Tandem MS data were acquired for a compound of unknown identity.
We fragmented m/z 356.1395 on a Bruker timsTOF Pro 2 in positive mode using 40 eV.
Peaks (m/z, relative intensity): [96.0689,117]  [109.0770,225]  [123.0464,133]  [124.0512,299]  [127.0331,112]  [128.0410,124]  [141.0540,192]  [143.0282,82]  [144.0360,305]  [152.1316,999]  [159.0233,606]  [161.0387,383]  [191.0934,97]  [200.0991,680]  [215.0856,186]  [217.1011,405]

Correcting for [M+H]+, the parent compound comes out at 356.1395 - 1.0073 = 355.1322 Da.
Taking C14H21N5O4S from the 73 candidates at 10 ppm (+2.2 ppm error, RDBE 7).
MS2 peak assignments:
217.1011 C9H17N2O2S+, loss of C5H5N3O2
215.0856 C9H15N2O2S+, loss of C5H7N3O2
152.1316 C9H16N2+, loss of C5H6N3O4S
128.0410 C5H8N2S+, loss of C9H14N3O4
124.0512 C5H6N3O+, loss of C9H16N2O3S
109.0770 C6H9N2+, loss of C8H13N3O4S
96.0689 C5H8N2+, loss of C9H14N3O4S
Fragment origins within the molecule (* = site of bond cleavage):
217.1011 *S(=O)(=O)c1c(C)nn(CC(C)C)c1C
215.0856 *S(=O)(=O)c1c(C)nn(CC(C)C)c1C
152.1316 *c1c(C)nn(CC(C)C)c1C
124.0512 *Nc1cnn(C)c1C(*)=O
The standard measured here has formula C14H21N5O4S and structure c1nn(C)c(C(=O)O)c1NS(=O)(=O)c1c(C)nn(CC(C)C)c1C.
